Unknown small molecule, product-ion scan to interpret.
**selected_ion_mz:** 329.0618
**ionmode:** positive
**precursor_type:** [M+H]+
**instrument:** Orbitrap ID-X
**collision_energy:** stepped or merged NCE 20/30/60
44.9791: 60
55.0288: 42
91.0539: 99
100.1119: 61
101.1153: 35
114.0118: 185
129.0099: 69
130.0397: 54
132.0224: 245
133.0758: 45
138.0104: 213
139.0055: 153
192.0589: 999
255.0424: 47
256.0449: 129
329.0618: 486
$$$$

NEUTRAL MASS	328.0549
PRECURSOR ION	C16H14ClN4S+
FRAGMENTS	192.0589 C9H10N3S+, 138.0104 C7H5ClN+, 114.0118 C3H4N3S+, 91.0539 C7H7+, 44.9791 CHS+
DIAGNOSTIC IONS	91.0539 = benzyl/tropylium
FORMULA	C16H13ClN4S
RDBE	12
GROUPS	thioether; benzene ring; aryl chloride
SMILES	Clc1ccccc1C1Nn2c(Cc3ccccc3)nnc2S1
